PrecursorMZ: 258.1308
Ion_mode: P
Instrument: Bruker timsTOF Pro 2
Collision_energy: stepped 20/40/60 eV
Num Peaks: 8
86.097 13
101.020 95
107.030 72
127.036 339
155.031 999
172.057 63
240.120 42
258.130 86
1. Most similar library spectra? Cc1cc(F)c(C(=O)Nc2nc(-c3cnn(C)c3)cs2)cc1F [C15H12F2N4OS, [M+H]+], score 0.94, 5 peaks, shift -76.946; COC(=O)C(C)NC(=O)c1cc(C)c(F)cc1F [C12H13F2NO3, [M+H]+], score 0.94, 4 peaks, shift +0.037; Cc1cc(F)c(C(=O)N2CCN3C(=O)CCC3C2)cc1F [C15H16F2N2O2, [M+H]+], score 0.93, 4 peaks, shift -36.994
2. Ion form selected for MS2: [M+H]+
3. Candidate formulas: C16H19NS (-1.2 ppm), C10H18F3NO3 (-1.4 ppm), C13H17F2NO2 (+3.1 ppm), C13H20FNOS (-5.6 ppm), C8H18ClF2N5 (+6.4 ppm); 11 CHNOPSFCl formulas within 10 ppm
4. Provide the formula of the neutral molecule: C13H17F2NO2
5. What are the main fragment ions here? 240.120 C13H16F2NO+, 172.057 C8H8F2NO+, 155.031 C8H5F2O+, 127.036 C7H5F2+
6. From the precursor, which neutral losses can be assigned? H2O (water) to 240.120
7. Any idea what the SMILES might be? Cc1cc(C(=O)NC(CO)C(C)C)c(F)cc1F
